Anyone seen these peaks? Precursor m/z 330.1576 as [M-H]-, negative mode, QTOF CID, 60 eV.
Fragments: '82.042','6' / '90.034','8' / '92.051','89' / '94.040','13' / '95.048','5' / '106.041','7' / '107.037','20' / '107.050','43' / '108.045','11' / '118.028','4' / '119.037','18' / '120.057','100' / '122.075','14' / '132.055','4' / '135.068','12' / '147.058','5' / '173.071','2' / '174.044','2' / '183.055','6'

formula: C16H21N5O3
smiles: c1(C)ccc(C(=O)N(C)CC2OCCC2c2ncn[nH]2)c(OC)n1
name: 2-methoxy-N,6-dimethyl-N-{[(2S,3S)-3-(1H-1,2,4-triazol-5-yl)oxolan-2-yl]methyl}pyridine-3-carboxamide
